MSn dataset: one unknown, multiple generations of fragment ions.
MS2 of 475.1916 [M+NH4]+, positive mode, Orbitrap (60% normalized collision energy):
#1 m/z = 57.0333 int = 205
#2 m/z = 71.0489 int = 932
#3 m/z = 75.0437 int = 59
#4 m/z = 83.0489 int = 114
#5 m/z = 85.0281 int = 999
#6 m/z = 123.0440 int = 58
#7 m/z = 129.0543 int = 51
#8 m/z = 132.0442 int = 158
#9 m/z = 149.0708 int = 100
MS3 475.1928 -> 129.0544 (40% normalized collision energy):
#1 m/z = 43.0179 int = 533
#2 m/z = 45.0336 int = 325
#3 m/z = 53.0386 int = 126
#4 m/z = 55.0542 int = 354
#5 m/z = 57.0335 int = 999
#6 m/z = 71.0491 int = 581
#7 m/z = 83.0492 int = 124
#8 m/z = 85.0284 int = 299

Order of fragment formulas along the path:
C20H31N2O11+ -(C14H22N2O8)-> C6H9O3+
Q: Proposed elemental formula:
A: C20H27NO11
Q: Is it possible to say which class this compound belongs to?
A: Organooxygen compounds / Carbohydrates and carbohydrate conjugates
Q: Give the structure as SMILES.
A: CC1OC(OC2C(OC(C#N)c3ccc(O)cc3)OC(CO)C(O)C2O)C(O)C(O)C1O
